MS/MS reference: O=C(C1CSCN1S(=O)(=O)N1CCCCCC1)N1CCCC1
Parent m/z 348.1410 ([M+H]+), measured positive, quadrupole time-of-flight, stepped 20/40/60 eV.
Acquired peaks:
strong (>30%): 249.0368 [C8H13N2O3S2+]
medium (5-30%): 84.0812 [C5H10N+] 126.0922 [C7H12NO+] 134.0279 [C4H8NO2S+] 139.0875 [C7H11N2O+] 185.0751 [C8H13N2OS+] 251.0331 348.1413 [C14H26N3O3S2+]
Collision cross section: 174.4
